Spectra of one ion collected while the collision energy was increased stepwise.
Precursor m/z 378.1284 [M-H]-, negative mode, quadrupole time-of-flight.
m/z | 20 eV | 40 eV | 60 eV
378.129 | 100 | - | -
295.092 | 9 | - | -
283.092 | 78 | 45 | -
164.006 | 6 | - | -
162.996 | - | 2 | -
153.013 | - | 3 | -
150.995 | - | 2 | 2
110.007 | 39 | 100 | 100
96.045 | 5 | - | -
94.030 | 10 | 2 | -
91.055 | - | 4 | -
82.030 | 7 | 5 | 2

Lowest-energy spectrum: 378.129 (C21H20N3O2S-) on top. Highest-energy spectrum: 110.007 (C5H4NS-) on top.
FRAGMENTS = 283.092 C16H15N2OS-, 110.007 C5H4NS-, 94.030 C5H4NO-
FORMULA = C21H21N3O2S
NAME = 2-{[(5-methyl-1,2-oxazol-3-yl)methyl]sulfanyl}-N-(1,2,3,4-tetrahydronaphthalen-1-yl)pyridine-3-carboxamide
SMILES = Cc1cc(CSc2ncccc2C(=O)NC2CCCc3ccccc32)no1
